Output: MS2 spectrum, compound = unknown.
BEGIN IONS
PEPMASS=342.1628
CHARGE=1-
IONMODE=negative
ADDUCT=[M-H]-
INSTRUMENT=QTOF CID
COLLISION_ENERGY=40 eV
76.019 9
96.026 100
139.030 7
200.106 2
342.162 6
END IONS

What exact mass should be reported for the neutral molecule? 343.1696. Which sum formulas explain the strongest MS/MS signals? 139.030 C9H3N2-, 96.026 C5H3FN-, 76.019 C5H2N-. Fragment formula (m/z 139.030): C9H3N2-. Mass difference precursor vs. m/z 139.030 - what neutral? C10H18FNO2. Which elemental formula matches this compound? C19H22FN3O2. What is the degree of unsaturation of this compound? 10. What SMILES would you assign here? O=C(NC1CN(Cc2ccccc2)CCC1CO)c1cncc(F)c1.
